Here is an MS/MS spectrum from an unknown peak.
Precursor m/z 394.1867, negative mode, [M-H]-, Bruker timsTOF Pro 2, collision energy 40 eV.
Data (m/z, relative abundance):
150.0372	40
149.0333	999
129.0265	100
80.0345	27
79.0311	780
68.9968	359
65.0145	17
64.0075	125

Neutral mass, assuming [M-H]-: 394.1867 + 1.0073 = 395.1940 Da.
formula_candidates=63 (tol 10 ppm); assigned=C19H24F3N5O; error=+1.7 ppm; rdbe=9
Identify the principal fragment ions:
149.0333 C5H4F3N2-, loss of C14H19N3O
129.0265 C5H3F2N2-, loss of C14H20FN3O
68.9968 CF3-, loss of C18H23N5O
Fragment-to-structure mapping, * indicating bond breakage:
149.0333 *c1cc(C(F)(F)F)nn1C
68.9968 *C(F)(F)F
The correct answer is N-[(1-benzyl-4-methylpiperazin-2-yl)methyl]-1-methyl-3-(trifluoromethyl)-1H-pyrazole-5-carboxamide, C19H24F3N5O, SMILES CN1CCN(Cc2ccccc2)C(CNC(=O)c2cc(C(F)(F)F)nn2C)C1.
